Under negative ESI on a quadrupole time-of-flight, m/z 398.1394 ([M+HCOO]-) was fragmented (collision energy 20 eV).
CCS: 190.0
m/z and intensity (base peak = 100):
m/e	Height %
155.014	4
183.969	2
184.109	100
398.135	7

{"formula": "C16H23N3O4S", "smiles": "O=C(NCCCN1CCCC1=O)NCCS(=O)(=O)c1ccccc1", "name": "1-[2-(benzenesulfonyl)ethyl]-3-[3-(2-oxopyrrolidin-1-yl)propyl]urea"}
